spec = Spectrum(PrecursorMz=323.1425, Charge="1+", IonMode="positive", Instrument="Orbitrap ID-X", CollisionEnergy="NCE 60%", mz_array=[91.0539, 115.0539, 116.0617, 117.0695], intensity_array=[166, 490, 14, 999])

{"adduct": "[M+H]+", "neutral_mass": "322.1351", "fragments": "117.0695 C9H9+, 115.0539 C9H7+, 91.0539 C7H7+", "formula": "C16H22N2O3S", "rdbe": "7", "groups": "amide, sulfonamide, benzene ring, piperazine", "smiles": "CCS(=O)(=O)N1CCN(C(=O)C2(c3ccccc3)CC2)CC1"}
